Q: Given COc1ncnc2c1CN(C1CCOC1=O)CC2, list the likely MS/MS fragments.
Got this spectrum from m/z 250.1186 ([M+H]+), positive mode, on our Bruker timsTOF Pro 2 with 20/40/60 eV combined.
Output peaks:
abundant (over 30%):
137.0712
less abundant (5 to 30%):
68.0497; 96.0445; 250.1191
CCS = 151.3
